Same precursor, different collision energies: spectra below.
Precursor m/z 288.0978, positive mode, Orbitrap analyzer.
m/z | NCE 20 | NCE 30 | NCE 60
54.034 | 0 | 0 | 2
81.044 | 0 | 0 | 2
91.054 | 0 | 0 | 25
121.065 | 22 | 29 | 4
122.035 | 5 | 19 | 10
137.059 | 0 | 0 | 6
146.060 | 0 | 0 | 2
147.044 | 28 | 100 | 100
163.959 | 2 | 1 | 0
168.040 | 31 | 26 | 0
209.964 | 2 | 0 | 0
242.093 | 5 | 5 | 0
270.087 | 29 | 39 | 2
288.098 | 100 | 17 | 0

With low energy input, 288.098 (C14H14N3O4+) is the prominent product ion; with high energy input, 147.044 (C9H7O2+) is.
{"adduct": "[M+H]+", "fragments": "270.087 C14H12N3O3+, 168.040 C6H6N3O3+, 147.044 C9H7O2+, 122.035 C5H4N3O+, 121.065 C8H9O+, 91.054 C7H7+", "formula": "C14H13N3O4", "smiles": "O=C(O)Cn1ccc(NC(=O)c2ccc3c(c2)CCO3)n1"}
